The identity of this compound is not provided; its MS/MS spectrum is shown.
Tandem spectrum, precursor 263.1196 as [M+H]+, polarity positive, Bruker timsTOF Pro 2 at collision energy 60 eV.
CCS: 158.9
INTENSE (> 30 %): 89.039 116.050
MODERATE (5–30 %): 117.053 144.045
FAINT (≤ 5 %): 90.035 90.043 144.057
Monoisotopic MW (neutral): 262.1118
What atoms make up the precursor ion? C14H16FN2O2+
Major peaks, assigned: 144.045 C9H6NO+, 116.050 C5H7FNO+, 89.039 C4H6FO+
m/z 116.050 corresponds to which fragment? C5H7FNO+
Give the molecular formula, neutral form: C14H15FN2O2
Rings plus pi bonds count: 8
Notes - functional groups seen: amide, alcohol, benzene ring, indole, pyrrolidine
Structure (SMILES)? c1c(C(=O)N2CC(F)CC2CO)ccc2cc[nH]c12
